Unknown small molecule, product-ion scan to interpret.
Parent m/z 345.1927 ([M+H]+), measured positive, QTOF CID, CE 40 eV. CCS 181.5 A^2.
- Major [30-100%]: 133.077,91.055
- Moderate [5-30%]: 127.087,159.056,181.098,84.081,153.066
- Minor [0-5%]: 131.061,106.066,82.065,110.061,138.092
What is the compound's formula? C18H24N4O3
Tentative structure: COCCC(=O)N1CCC(Nc2nc(-c3ccc(C)cc3)no2)CC1
